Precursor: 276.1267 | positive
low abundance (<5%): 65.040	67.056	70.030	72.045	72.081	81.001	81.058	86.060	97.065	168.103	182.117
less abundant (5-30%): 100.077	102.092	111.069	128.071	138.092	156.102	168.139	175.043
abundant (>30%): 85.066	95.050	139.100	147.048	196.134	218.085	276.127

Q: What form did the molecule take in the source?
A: [M+H]+
Q: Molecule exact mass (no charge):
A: 275.1191
Q: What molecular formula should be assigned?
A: C12H21NO4S
Q: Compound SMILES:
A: O1CCN(C(=O)C2(S(C)(=O)=O)CCCC2)C(C)C1
Q: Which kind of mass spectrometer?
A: Bruker timsTOF Pro 2
Q: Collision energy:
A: 20/40/60 eV combined
Q: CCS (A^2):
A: 155.7
